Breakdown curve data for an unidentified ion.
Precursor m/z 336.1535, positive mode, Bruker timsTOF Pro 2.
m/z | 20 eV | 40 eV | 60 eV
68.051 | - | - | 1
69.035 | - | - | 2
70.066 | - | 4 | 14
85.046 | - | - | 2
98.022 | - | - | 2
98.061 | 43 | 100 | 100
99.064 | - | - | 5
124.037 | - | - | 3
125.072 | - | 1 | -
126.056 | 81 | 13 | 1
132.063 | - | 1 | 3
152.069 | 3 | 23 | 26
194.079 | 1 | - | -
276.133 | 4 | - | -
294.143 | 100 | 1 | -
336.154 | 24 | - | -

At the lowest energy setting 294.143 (C12H19F3N3O2+) is the base peak; at the highest, 98.061 (C5H8NO+) is.
Question: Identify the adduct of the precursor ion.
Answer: [M+H]+
Question: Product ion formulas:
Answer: 294.143 C12H19F3N3O2+, 152.069 C6H9F3N+, 98.061 C5H8NO+, 70.066 C4H8N+
Question: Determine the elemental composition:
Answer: C14H20F3N3O3
Question: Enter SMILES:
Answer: CC(=O)N1CC(NC(=O)CN2CCCC2=O)CCC1C(F)(F)F
